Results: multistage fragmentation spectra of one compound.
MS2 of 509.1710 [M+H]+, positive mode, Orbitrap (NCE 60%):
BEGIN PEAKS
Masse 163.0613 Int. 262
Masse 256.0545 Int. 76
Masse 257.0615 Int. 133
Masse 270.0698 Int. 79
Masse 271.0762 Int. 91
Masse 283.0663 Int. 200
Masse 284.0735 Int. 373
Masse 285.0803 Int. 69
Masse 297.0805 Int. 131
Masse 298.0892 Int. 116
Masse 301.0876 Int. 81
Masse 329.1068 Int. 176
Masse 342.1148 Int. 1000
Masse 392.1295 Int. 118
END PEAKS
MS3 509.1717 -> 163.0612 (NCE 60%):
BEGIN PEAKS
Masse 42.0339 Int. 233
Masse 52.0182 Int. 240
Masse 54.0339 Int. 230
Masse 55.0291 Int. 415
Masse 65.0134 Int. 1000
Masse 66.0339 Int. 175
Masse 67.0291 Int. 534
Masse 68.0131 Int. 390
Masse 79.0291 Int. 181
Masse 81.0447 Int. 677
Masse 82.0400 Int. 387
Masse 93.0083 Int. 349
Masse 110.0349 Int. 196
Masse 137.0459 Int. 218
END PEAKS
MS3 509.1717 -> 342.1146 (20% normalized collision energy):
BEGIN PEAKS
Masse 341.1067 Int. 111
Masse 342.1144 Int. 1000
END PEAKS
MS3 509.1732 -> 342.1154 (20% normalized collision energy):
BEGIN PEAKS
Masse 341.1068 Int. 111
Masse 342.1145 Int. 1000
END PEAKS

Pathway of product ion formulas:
C23H25N8O4S+ -(C16H18N4O3S)-> C7H7N4O+
- Give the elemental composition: C23H24N8O4S
- Chemotaxonomic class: Organoheterocyclic compounds > Diazines > Pyrimidines and pyrimidine derivatives
- Canonical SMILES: COc1ccc(-c2nc(N3CCOCC3)c3sc(CN(C)c4ncc(C(=O)NO)cn4)cc3n2)cn1
